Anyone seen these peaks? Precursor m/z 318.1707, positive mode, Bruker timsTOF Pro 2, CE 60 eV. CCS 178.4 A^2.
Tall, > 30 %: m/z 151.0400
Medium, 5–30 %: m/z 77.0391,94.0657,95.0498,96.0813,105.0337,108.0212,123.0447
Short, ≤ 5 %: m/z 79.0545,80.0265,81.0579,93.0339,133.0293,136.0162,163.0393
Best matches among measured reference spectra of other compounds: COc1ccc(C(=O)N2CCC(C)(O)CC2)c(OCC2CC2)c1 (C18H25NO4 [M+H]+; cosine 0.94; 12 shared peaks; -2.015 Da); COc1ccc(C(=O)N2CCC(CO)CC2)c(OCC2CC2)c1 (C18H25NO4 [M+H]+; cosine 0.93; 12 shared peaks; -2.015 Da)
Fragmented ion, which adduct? [M+H]+
Exact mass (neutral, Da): 317.1627
Which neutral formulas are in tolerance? C11H23N7O2S (+0.1 ppm), C19H19N5 (-2.0 ppm), C18H23NO4 (+2.3 ppm), C8H21F2N7O4 (+3.5 ppm), C12H25F2NO6 (-5.0 ppm); 26 CHNOPSFCl formulas within 10 ppm
State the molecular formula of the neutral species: C18H23NO4
Which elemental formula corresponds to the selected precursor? C18H24NO4+
Anything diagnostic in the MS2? 105.0337 = benzoyl, 77.0391 = phenyl
Elucidated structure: COc1ccc(C(=O)N2CC(O)C3(CC3)C2)c(OCC2CC2)c1
Proper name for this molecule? 5-[2-(cyclopropylmethoxy)-4-methoxybenzoyl]-5-azaspiro[2.4]heptan-7-ol
